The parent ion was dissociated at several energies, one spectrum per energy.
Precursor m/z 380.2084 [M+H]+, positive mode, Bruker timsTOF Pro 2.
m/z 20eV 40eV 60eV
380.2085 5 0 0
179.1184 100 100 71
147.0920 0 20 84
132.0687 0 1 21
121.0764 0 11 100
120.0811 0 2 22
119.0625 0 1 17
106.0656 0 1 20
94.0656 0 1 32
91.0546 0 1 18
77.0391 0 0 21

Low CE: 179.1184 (C10H15N2O+) most intense. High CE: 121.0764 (C7H9N2+) most intense.
- What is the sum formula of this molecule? C21H25N5O2
- Inferred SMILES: COCCn1cc2c(n1)C(NC(=O)c1cnn(Cc3ccccc3)c1)CCC2
